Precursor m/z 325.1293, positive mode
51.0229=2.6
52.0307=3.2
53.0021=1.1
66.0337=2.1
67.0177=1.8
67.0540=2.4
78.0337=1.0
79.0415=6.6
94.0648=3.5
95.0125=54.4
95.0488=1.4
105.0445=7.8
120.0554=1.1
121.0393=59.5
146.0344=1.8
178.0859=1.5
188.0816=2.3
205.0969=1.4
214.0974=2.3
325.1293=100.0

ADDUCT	[M+H]+
NEUTRAL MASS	324.1222
CANDIDATE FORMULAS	C17H16N4O3 (-0.7 ppm), C14H25FO3S2 (-2.7 ppm), C14H22F2O4S (+4.1 ppm); 26 CHNOPSFCl formulas within 5 ppm
FORMULA	C17H16N4O3
GROUPS	amide, pyridine, piperidine, furan
SMILES	O=C(c1ccco1)N1CCCC(c2nc(-c3ccncc3)no2)C1
NAME	4-{5-[1-(furan-2-carbonyl)piperidin-3-yl]-1,2,4-oxadiazol-3-yl}pyridine
INSTRUMENT	Orbitrap ID-X, MSn scans merged into one pseudo-MS2
COLLISION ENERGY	stepped or merged NCE 20/40/45/60
